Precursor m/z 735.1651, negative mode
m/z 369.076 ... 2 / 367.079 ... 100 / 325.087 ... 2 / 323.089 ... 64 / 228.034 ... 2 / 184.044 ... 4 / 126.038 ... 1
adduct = [2M-H]-
formula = C16H20N2O4S2
smiles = Cc1nc(C)c(CCNS(=O)(=O)c2cc(C(=O)O)c(C)cc2C)s1
instrument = Bruker timsTOF Pro 2
collision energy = 40 eV
ccs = 258.7
